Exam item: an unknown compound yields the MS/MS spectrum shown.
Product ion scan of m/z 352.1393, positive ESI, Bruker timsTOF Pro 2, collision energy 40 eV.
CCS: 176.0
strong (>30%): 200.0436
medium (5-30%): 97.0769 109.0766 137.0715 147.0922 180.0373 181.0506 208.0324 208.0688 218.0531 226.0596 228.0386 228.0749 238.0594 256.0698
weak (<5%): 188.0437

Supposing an [M+H]+ ion, M works out to 352.1393 - 1.0073 = 351.1320 Da.
Formula: C16H16F3N5O, +3.8 ppm, RDBE 10 (one of 64 candidates at 10 ppm).
Interpretation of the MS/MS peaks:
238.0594 C11H7F3N3+, loss of C5H10N2O
228.0386 C9H5F3N3O+, loss of C7H12N2
226.0596 C10H7F3N3+, loss of C6H10N2O
200.0436 C8H5F3N3+, loss of C8H12N2O
180.0373 C8H4F2N3+, loss of C8H13FN2O
Note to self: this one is Cc1nn(C)cc1C1OCCC1Nc1nc(C(F)(F)F)ccc1C#N, C16H16F3N5O.
